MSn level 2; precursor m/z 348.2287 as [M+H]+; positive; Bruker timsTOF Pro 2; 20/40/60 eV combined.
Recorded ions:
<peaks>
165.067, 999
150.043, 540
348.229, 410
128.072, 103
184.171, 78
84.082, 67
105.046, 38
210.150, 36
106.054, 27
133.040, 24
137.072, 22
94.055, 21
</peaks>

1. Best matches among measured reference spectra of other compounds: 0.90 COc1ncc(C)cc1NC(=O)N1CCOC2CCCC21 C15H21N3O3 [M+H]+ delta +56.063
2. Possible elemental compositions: C19H29N3O3 (+1.5 ppm), C17H31F2N3S (+2.2 ppm), C13H30N7O2P (+4.5 ppm), C19H32ClF2N (+6.6 ppm), C16H30F5NO (-9.6 ppm); 19 CHNOPSFCl formulas within 10 ppm
3. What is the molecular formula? C19H29N3O3
4. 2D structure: COc1ncc(C)cc1NC(=O)N1CCC(OCC2CCCC2)CC1
5. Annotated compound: 4-(cyclopentylmethoxy)-N-(2-methoxy-5-methylpyridin-3-yl)piperidine-1-carboxamide
